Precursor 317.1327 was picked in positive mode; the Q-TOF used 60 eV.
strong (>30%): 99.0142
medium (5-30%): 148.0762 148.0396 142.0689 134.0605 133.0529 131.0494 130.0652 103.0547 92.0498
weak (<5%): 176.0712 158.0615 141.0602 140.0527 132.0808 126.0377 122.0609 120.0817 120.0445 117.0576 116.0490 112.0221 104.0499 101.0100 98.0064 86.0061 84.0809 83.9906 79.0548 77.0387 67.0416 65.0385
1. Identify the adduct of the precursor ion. [M+H]+
2. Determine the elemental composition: C17H20N2O2S
3. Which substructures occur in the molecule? amide, phenol, benzene ring, thiazole
4. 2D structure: C1CCN(C(=O)c2cnc(CC(C)C)s2)c2c(O)cccc21
